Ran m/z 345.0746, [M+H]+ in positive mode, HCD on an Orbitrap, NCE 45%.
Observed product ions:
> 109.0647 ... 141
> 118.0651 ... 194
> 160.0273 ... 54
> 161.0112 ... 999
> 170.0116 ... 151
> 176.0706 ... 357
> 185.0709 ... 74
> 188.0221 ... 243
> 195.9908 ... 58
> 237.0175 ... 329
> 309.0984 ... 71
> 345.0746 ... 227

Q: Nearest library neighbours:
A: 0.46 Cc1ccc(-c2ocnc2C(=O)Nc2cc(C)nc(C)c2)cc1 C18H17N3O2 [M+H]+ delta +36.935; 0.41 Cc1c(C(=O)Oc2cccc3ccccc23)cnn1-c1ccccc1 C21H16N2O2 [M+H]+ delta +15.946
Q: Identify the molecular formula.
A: C16H13ClN4O3
Q: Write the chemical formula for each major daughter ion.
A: 237.0175 C9H6ClN4O2+; 161.0112 C5H6ClN2O2+; 109.0647 C7H9O+
Q: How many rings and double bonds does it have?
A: 12
Q: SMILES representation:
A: n1cnc(Oc2ccc(C)cc2)cc1-n1ncc(OC)c(Cl)c1=O
